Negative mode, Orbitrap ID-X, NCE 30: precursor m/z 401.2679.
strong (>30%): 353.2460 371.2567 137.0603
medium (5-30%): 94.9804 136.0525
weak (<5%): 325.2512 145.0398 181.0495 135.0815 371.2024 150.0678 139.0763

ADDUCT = [M-H]-
FORMULA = C25H38O4
GROUPS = ketone, alcohol
SMILES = CC1=CCC2(C)C(=O)C(O)=C(C(C)CO)C2CC=C(C)C(O)CCC(C)=CCC1
NAME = Terpestacin
